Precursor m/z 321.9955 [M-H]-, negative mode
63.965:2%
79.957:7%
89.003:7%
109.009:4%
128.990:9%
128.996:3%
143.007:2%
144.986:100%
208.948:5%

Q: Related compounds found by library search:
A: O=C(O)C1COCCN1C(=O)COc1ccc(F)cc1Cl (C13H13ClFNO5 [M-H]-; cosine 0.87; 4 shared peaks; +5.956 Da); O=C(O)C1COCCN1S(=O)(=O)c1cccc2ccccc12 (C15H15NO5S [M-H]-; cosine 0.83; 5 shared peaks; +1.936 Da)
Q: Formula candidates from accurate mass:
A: C11H11ClFNO5S (-0.8 ppm), C9H7F2N3O6S (+1.3 ppm), C11H12F2NO2PS2 (+3.9 ppm); 81 CHNOPSFCl formulas within 10 ppm
Q: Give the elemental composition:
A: C11H11ClFNO5S
Q: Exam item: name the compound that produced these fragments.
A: 4-(3-chloro-5-fluorobenzenesulfonyl)morpholine-3-carboxylic acid
Q: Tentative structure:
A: C1(C(=O)O)COCCN1S(=O)(=O)c1cc(F)cc(Cl)c1
Q: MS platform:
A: Bruker timsTOF Pro 2
Q: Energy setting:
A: 60 eV
Q: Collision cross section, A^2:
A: 163.2
